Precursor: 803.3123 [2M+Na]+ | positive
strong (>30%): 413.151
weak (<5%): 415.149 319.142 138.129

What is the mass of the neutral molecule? 390.1613. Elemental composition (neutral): C20H26N2O4S. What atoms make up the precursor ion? C40H52N4NaO8S2+. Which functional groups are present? amide; sulfone; tertiary amine; benzene ring; piperidine; furan. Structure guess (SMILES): CN1C2CCCC1CC(NC(=O)c1oc3ccccc3c1CS(C)(=O)=O)C2. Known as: 3-(methanesulfonylmethyl)-N-{9-methyl-9-azabicyclo[3.3.1]nonan-3-yl}-1-benzofuran-2-carboxamide. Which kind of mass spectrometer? Bruker timsTOF Pro 2. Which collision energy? 60 eV. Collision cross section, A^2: 280.9.
